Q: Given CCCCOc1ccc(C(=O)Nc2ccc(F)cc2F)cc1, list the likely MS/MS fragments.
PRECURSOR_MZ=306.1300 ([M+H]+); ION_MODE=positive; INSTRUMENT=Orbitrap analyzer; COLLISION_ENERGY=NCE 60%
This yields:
{"ions": [[121.0282, 100, "C7H5O2+"], [111.0439, 7], [128.0305, 6, "C6H4F2N+"], [95.0489, 5, "C6H7O+"], [65.0384, 4, "C5H5+"]]}
